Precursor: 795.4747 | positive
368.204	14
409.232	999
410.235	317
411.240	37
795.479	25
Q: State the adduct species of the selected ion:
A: [2M+Na]+
Q: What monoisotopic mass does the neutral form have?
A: 386.2430
Q: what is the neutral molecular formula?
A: C20H30N6O2
Q: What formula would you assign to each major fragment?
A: 409.232 C20H30N6NaO2+
Q: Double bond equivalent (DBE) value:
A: 9
Q: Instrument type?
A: Bruker timsTOF Pro 2
Q: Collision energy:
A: stepped 20/40/60 eV
Q: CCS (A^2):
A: 277.3
